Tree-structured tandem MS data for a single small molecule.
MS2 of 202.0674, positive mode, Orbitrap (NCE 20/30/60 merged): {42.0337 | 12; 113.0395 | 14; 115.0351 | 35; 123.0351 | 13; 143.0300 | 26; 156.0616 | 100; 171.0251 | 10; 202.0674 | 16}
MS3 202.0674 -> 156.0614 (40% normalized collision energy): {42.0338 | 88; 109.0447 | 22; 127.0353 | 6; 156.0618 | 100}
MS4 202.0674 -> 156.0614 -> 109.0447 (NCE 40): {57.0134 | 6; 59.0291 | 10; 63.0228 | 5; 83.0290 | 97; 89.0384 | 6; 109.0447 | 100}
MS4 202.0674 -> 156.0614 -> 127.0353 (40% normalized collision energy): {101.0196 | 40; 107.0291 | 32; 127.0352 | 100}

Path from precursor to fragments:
C9H10F2NO2+ -(CH2O2)-> C8H8F2N+ -(CH2FN)-> C7H6F+
C9H10F2NO2+ -(CH2O2)-> C8H8F2N+ -(CH3N)-> C7H5F2+
Q: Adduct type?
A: [M+H]+
Q: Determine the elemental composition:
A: C9H9F2NO2
Q: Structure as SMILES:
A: CNC(C(=O)O)c1cc(F)ccc1F
